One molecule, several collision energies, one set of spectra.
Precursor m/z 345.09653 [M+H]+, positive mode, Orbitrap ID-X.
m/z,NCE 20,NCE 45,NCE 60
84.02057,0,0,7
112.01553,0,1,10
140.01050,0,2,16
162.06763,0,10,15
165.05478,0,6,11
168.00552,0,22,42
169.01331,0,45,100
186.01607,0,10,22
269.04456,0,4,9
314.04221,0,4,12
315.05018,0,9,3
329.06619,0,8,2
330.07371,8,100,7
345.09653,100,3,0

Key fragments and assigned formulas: 330.07371 C17H14O7+; 314.04221 C16H10O7+; 165.05478 C9H9O3+
Write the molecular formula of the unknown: C18H16O7
Chemical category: Phenylpropanoids and polyketides > Flavonoids > O-methylated flavonoids
Which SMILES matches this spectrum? COc1ccc(-c2cc(=O)c3c(O)c(OC)c(O)cc3o2)cc1OC
Common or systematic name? Eupatilin
